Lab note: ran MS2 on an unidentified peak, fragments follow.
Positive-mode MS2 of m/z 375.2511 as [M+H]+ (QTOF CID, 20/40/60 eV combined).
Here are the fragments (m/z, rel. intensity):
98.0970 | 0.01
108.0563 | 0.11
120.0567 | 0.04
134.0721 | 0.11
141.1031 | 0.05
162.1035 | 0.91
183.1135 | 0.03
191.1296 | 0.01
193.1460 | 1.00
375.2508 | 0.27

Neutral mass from [M+H]+: 375.2511 - 1.0073 = 374.2438 Da.
Of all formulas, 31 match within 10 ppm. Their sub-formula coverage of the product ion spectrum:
C16H31FN6O3 -0.9 ppm, 99%
C19H30N6O2 +2.1 ppm, 100%
C24H30N4 -8.6 ppm, 97%
C19H35FN2O2S +9.3 ppm, 100%
Tied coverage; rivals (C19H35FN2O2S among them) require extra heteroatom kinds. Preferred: C19H30N6O2, +2.1 ppm, RDBE 8.
Assign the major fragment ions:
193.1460 C10H17N4+, loss of C9H14N2O2
162.1035 C9H12N3+, loss of C10H19N3O2
141.1031 C7H13N2O+, loss of C12H18N4O
134.0721 C7H8N3+, loss of C12H23N3O2
120.0567 C6H6N3+, loss of C13H25N3O2
108.0563 C5H6N3+, loss of C14H25N3O2
Bond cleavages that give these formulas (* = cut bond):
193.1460 *N(C)C1CCCN(c2cccnn2)C1
162.1035 *C1CCCN(c2cccnn2)C1
Compound: C(C)(=O)N1CCCC(CNC(=O)N(C)C2CCCN(c3cccnn3)C2)C1; Formula: C19H30N6O2
